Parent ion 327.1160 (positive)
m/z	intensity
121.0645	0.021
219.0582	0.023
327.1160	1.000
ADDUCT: [M+H]+
NEUTRAL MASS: 326.1089
FORMULA: C18H18N2O2S
PRECURSOR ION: C18H19N2O2S+
RDBE: 11
SMILES: COc1ccc(Nc2nc(Cc3cccc(OC)c3)cs2)cc1
INSTRUMENT: Orbitrap ID-X
COLLISION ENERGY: 20% (normalized)
